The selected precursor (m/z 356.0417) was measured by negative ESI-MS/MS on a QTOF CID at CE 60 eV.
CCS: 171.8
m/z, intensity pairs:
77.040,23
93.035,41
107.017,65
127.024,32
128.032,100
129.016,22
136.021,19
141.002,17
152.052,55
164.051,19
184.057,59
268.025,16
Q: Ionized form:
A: [M-H]-
Q: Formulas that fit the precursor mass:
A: C12H14F3NO6S (-1.2 ppm), C15H13F2NO5S (+2.0 ppm), C11H21ClN3O2PS2 (-3.2 ppm), C7H16Cl2F3N7S (-7.6 ppm); 125 CHNOPSFCl formulas within 10 ppm
Q: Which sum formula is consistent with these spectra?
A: C15H13F2NO5S
Q: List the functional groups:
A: carboxylic acid; alcohol; aniline nitrogen; sulfonamide; benzene ring; aryl fluoride
Q: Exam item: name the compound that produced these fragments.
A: 3-[(2,4-difluorophenyl)(2-hydroxyethyl)sulfamoyl]benzoic acid
Q: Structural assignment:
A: O=C(O)c1cccc(S(=O)(=O)N(CCO)c2ccc(F)cc2F)c1
